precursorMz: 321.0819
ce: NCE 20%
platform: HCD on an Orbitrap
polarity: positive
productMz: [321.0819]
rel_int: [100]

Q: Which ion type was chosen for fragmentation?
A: [M+H]+
Q: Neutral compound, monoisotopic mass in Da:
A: 320.0748
Q: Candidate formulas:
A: C14H10F6N2 (-0.6 ppm), C10H16ClF3N2O4 (-1.4 ppm), C12H20Cl2F2O3 (-3.5 ppm); 35 CHNOPSFCl formulas within 5 ppm
Q: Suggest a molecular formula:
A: C14H10F6N2
Q: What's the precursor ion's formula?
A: C14H11F6N2+
